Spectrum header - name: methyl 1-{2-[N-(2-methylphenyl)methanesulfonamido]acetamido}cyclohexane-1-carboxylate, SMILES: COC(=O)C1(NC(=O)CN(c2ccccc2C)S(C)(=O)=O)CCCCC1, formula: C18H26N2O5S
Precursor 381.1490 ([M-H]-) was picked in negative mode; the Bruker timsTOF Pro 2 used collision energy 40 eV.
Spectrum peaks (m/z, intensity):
m/z:78.9866 ab:334 annotation:CH3O2S-
m/z:96.0828 ab:81 annotation:C6H10N-
m/z:106.0663 ab:168 annotation:C7H8N-
m/z:108.0821 ab:903 annotation:C7H10N-
m/z:146.0618 ab:87 annotation:C9H8NO-
m/z:152.0722 ab:960 annotation:C8H10NO2-
m/z:184.0429 ab:135 annotation:C8H10NO2S-
m/z:227.1554 ab:158 annotation:C15H19N2-
m/z:243.1502 ab:437 annotation:C15H19N2O-
m/z:271.1458 ab:999 annotation:C16H19N2O2-
m/z:299.0366 ab:275
